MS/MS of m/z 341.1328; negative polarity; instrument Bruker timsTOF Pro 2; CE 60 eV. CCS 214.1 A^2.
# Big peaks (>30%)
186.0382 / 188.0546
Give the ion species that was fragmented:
[M-H]-
Possible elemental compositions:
C19H22N2O2S (-0.4 ppm), C10H23ClN6O5 (-5.2 ppm), C24H19FO (-5.6 ppm), C13H22ClF3N4O (-9.8 ppm); 65 CHNOPSFCl formulas within 10 ppm
Give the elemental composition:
C19H22N2O2S
Note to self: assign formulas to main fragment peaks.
188.0546 C11H10NS-, 186.0382 C11H8NS-
Annotated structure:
c1(C)ccsc1-c1cccc(NC(=O)C2CCN(C(C)=O)CC2)c1
